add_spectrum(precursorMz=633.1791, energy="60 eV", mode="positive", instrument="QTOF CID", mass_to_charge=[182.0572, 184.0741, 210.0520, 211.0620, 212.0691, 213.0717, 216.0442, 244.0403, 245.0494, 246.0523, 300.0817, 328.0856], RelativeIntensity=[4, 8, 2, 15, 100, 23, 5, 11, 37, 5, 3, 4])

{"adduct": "[2M+Na]+", "neutral_mass": "305.0946", "formula": "C13H15N5O2S", "fragments": "245.0494 C11H9N4OS+; 244.0403 C11H11NNaO2S+; 184.0741 C10H11NNaO+", "smiles": "COc1ccccc1N1CCC(Sc2nnnn2C)C1=O"}
